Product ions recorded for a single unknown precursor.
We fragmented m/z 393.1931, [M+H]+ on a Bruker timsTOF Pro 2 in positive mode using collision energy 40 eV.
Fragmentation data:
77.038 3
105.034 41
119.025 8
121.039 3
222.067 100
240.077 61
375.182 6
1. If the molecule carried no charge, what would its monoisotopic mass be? 392.1848
2. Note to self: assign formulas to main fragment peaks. 375.182 C22H23N4O2+; 240.077 C13H10N3O2+; 222.067 C13H8N3O+; 119.025 C6H3N2O+; 105.034 C7H5O+; 77.038 C6H5+
3. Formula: C22H24N4O3
4. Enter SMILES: O=C(NCCC1=CCCCC1)C(=O)Nc1ccc(NC(=O)c2ccccc2)nc1
